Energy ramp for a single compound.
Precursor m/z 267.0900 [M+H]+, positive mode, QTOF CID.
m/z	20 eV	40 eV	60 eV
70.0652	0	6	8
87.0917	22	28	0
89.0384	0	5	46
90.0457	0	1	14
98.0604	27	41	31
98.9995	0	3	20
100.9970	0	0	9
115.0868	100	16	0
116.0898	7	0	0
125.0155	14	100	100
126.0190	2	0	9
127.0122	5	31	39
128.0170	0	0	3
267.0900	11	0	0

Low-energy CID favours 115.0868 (C5H11N2O+), whereas high-energy CID favours 125.0155 (C7H6Cl+).
Question: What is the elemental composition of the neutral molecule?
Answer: C13H15ClN2O2
Question: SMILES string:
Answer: CC1(NC(=O)Cc2cccc(Cl)c2)CCNC1=O
